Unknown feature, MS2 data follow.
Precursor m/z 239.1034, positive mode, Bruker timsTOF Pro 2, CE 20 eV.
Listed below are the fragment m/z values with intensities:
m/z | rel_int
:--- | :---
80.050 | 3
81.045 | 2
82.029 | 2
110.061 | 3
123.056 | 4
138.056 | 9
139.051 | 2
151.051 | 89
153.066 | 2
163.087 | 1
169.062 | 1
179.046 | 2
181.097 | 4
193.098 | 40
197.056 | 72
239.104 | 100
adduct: [M+H-CH3OH]+
formula: C12H18N2O5
smiles: COCCC(NC(=O)c1cc(C(C)C)no1)C(=O)O
name: 4-methoxy-2-{[3-(propan-2-yl)-1,2-oxazol-5-yl]formamido}butanoic acid
